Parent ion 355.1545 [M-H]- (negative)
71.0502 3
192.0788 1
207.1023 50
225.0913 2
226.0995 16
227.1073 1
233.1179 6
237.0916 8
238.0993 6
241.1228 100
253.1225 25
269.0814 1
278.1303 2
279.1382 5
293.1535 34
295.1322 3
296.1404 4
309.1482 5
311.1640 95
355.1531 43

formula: C21H24O5
precursor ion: C21H23O5-
fragments: 311.1640 C20H23O3-; 241.1228 C16H17O2-; 207.1023 C12H15O3-
class: Stilbenes
smiles: COc1cc(CCc2ccccc2)c(C(=O)O)c2c1CC(C(C)(C)O)O2
instrument: Orbitrap ID-X
collision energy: NCE 30%
